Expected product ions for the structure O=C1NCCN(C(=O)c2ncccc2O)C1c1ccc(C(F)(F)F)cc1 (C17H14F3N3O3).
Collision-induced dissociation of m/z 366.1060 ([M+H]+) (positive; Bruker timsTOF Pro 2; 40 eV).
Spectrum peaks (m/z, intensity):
245.0903 9 C11H12F3N2O+
217.0955 12 C10H12F3N2+
216.0638 7 C10H9F3NO+
200.0691 16 C10H9F3N+
174.0538 11
173.0579 4
165.0664 100 C8H9N2O2+
164.0826 19
162.0671 9
159.0424 8 C8H6F3+
151.0508 4 C7H7N2O2+
122.0243 20
121.0404 25
94.0293 24 C5H4NO+
Ion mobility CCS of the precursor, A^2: 179.0
